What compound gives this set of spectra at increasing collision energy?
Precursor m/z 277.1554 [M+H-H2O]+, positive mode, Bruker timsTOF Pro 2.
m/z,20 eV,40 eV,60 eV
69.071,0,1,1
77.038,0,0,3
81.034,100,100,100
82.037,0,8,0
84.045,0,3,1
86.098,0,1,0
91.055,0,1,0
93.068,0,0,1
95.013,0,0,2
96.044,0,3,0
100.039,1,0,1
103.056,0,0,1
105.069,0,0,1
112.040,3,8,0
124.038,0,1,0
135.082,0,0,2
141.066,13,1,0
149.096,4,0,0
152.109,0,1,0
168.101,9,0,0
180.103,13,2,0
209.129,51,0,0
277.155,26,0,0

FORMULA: C15H22N2O4
SMILES: C(C)C(C)(O)CNC(=O)C1CC(=O)N(Cc2ccco2)C1
